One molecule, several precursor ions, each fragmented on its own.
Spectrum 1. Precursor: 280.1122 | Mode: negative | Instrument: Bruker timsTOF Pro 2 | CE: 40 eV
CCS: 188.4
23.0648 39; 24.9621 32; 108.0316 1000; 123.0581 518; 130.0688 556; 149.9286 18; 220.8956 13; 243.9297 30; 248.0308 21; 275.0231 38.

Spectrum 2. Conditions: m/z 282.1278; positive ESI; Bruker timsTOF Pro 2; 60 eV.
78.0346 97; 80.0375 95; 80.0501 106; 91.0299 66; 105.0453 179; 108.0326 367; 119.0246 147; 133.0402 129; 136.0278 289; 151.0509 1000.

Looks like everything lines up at 281.1195 from 280.1122 as [M-H]-, 281.1205 from 282.1278 as [M+H]+ neutral.
formula	C13H19N3O2S
fragments	from the [M-H]- precursor, 130.0688 C6H12NS-; 108.0316 C5H4N2O-
smiles	Cn1cc(NC(=O)N2CCSC(C)(C)C2)ccc1=O
